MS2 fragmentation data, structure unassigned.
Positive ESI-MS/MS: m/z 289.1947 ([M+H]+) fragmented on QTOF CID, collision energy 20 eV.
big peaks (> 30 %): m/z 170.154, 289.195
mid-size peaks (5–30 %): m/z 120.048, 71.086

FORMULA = C14H28N2O2S
SMILES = CCC(C)(C)C(=O)NCC(C)(C)N1CCS(=O)CC1
